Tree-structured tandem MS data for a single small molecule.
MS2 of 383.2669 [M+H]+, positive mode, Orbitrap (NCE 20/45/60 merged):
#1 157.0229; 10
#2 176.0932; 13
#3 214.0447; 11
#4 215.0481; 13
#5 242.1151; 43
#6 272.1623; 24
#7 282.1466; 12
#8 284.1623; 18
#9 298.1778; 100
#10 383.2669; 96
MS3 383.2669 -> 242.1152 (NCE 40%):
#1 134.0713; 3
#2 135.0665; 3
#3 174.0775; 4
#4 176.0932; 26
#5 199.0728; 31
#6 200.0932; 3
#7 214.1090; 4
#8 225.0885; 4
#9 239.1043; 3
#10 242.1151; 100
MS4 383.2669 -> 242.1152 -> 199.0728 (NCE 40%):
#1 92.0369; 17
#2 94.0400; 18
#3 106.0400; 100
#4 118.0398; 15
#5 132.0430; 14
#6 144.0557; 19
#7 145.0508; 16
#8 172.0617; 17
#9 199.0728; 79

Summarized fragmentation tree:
C20H31N8+ -(C9H19N)-> C11H12N7+ -(C2H5N)-> C9H7N6+
Elemental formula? C20H30N8
Predicted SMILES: CC(C)C1CN(c2nc(Nc3cc(C(C)(C)C)[nH]n3)c3cc[nH]c3n2)CCN1
Name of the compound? spastazoline
